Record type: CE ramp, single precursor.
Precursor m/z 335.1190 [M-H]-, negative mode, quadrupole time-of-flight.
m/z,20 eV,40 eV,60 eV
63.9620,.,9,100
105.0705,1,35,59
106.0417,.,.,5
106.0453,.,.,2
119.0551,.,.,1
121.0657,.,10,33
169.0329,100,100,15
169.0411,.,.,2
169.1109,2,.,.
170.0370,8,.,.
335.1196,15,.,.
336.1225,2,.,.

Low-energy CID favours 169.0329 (C8H9O2S-), whereas high-energy CID favours 63.9620 (O2S-).
FRAGMENTS	169.0329 C8H9O2S-, 105.0705 C8H9-, 63.9620 O2S-
FORMULA	C15H20N4O3S
SMILES	CCc1cccc(S(=O)(=O)Nc2c(C(C)C)n[nH]c2C(N)=O)c1
